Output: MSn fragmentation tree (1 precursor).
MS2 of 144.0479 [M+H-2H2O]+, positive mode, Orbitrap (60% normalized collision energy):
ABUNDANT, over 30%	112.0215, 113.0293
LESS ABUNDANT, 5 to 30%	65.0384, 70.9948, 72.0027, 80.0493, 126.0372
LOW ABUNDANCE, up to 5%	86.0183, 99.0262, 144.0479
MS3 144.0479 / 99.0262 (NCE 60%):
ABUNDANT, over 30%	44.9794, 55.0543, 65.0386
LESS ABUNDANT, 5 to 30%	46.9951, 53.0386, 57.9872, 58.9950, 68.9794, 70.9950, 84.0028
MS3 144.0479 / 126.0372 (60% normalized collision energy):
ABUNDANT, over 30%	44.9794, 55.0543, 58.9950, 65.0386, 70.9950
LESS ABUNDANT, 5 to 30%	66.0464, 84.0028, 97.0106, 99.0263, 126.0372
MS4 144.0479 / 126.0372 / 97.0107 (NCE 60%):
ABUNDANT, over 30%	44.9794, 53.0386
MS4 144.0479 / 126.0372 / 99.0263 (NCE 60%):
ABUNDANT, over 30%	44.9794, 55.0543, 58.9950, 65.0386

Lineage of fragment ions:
C6H10NOS+, minus CH3NO gives C5H7S+
C6H10NOS+, minus H2O gives C6H8NS+, minus CH3N gives C5H5S+
C6H10NOS+, minus H2O gives C6H8NS+, minus CHN gives C5H7S+
Formula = C6H13NO3S
Class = Carboxylic acids and derivatives / Amino acids, peptides, and analogues
Name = Fudosteine
Smiles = NC(CSCCCO)C(=O)O
